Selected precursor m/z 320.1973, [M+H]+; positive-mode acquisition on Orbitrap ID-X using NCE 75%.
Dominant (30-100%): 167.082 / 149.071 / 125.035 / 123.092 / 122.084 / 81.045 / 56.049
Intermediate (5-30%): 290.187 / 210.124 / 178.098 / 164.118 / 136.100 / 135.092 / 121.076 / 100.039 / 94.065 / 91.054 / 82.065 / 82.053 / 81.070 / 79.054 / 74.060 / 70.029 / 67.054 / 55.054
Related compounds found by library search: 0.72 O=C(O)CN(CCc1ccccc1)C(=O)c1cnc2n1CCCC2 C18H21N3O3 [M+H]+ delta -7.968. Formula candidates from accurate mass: C17H25N3O3 (+1.4 ppm), C15H27F2N3S (+2.0 ppm), C14H26FN3O4 (-2.2 ppm), C11H26N7O2P (+4.6 ppm); 8 CHNOPSFCl formulas within 5 ppm. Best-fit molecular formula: C17H25N3O3. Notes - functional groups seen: amide, imidazole. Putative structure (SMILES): O=C(c1cnc2n1CCCC2)N1CCOC2(CCOCC2)CC1.
